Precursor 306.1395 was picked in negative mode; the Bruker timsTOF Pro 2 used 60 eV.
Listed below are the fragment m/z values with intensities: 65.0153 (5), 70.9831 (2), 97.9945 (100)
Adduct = [M-H]-
Formula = C14H21N5OS
Fragments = 97.9945 C3H2N2S-; 65.0153 C3HN2-
Smiles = CC(C)(C)c1cnc(NC(=O)NC(C)c2cnn(C)c2)s1
